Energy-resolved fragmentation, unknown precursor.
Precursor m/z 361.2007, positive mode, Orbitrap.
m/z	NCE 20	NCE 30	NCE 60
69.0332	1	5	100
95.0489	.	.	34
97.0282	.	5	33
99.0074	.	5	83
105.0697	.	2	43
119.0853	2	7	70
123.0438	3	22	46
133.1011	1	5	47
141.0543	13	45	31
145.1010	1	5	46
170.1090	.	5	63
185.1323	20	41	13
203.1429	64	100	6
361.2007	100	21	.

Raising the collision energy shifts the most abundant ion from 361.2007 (C21H29O5+) to 69.0332 (C4H5O+).
Ionization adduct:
[M+H]+
Write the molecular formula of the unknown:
C21H28O5
What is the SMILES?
CC1CC(=O)C2=C(O1)OC1(C)CCC3C(C)(C)C4OC4C(=O)C3(C)C1C2
